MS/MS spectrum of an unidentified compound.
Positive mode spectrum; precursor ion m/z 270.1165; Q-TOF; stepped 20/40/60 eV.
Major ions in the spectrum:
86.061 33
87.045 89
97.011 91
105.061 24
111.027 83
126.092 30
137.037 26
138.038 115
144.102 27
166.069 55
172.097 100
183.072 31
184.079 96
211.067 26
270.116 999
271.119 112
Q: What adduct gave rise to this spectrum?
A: [M+H]+
Q: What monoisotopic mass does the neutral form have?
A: 269.1086
Q: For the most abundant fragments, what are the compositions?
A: 184.079 C9H14NOS+, 172.097 C8H14NO3+, 166.069 C9H12NS+, 138.038 C7H8NS+, 111.027 C6H7S+, 97.011 C5H5S+, 87.045 C4H7O2+, 86.061 C4H8NO+
Q: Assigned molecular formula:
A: C13H19NO3S
Q: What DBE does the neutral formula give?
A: 5
Q: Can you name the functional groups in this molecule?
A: carboxylic acid, tertiary amine, morpholine, thiophene
Q: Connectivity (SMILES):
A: CC1CN(CCCC(=O)O)CC(c2ccsc2)O1
